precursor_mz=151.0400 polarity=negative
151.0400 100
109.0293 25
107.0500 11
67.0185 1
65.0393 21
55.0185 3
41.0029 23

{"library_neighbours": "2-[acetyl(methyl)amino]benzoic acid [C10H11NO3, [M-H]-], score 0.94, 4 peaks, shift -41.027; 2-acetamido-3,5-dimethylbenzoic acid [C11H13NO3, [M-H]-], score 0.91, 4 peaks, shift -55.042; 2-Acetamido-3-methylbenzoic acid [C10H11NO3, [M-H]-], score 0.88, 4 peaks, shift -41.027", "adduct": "[M-H]-", "candidate_formulas": "C8H8O3 (-0.4 ppm), C6H10F2S (+1.0 ppm)", "formula": "C8H8O3", "fragments": "109.0293 C6H5O2-, 107.0500 C7H7O-, 65.0393 C5H5-, 41.0029 C2HO-", "rdbe": "5", "class": "Organic oxygen compounds > Organooxygen compounds > Carbonyl compounds", "groups": "ketone; phenol; benzene ring", "smiles": "CC(=O)c1cc(O)cc(O)c1", "name": "3',5'-Dihydroxyacetophenone", "instrument": "Orbitrap ID-X", "collision_energy": "NCE 20/30/60 merged"}
